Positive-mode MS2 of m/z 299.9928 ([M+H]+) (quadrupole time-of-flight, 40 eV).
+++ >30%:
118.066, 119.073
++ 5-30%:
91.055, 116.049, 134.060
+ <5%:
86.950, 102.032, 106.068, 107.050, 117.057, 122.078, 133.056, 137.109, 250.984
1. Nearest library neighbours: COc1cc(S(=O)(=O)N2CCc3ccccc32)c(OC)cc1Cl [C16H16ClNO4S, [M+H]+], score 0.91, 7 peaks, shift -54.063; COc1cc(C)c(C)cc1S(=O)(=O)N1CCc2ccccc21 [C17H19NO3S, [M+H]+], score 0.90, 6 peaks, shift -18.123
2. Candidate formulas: C10H4ClF2N5S (+3.8 ppm), C12H10ClNO2S2 (+4.6 ppm), C8H3F5N3O2P (-9.3 ppm); 57 CHNOPSFCl formulas within 10 ppm
3. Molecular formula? C12H10ClNO2S2
4. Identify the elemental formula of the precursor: C12H11ClNO2S2+
5. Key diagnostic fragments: 91.055 = benzyl/tropylium
6. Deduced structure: c1cccc2c1N(S(=O)(=O)c1ccc(Cl)s1)CC2
